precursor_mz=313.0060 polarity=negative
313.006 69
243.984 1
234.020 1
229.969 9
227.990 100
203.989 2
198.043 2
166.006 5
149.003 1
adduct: [M-H]-
neutral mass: 314.0128
candidate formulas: C12H11ClN2O4S (+1.5 ppm), C14H7F4O2P (+4.1 ppm), C8H10ClF2N4O3P (-4.6 ppm), C9H11FO9S (+7.9 ppm), C8H15N2O5PS2 (-8.7 ppm); 92 CHNOPSFCl formulas within 10 ppm
formula: C12H11ClN2O4S
fragments: 229.969 C8H5ClNO3S-
smiles: O=C(Nc1ccc(Cl)c(S(C)(=O)=O)c1)c1cc(C)no1
name: N-(4-chloro-3-methanesulfonylphenyl)-3-methyl-1,2-oxazole-5-carboxamide
instrument: Bruker timsTOF Pro 2
collision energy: 20 eV
ccs: 169.7
